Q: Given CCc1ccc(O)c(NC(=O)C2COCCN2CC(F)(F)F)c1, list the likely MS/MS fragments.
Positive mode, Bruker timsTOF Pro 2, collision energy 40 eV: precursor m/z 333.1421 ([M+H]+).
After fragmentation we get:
92.0312,2 112.0372,9 138.0530,8 140.0685,18 150.0531,3 168.0636,100
